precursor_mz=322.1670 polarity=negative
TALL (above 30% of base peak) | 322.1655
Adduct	[M-H]-
Formula	C18H21N5O
Instrument	Orbitrap ID-X
Collision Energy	20% (normalized)
